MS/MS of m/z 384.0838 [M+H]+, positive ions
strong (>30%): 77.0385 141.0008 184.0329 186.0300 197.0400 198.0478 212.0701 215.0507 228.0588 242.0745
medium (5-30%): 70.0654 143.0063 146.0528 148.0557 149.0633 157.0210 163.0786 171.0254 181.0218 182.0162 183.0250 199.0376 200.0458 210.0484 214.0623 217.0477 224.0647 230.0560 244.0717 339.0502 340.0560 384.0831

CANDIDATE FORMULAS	C18H19ClFNO3S (+1.8 ppm), C14H18ClF3N3O2P (-3.1 ppm), C9H23FN3O6PS2 (+4.0 ppm), C19H12ClF2N5 (+4.2 ppm), C18H16F3NO3S (-9.9 ppm); 164 CHNOPSFCl formulas within 10 ppm
FORMULA	C18H19ClFNO3S
FRAGMENTS	242.0745 C12H14ClFNO+, 228.0588 C11H12ClFNO+, 198.0478 C10H10ClFN+, 184.0329 C9H8ClFN+, 141.0008 C6H5O2S+
SMILES	O=S(=O)(CCN1CCOC(c2ccc(F)c(Cl)c2)C1)c1ccccc1
NAME	4-[2-(benzenesulfonyl)ethyl]-2-(3-chloro-4-fluorophenyl)morpholine
INSTRUMENT	Bruker timsTOF Pro 2
COLLISION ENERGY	40 eV
CCS	190.2
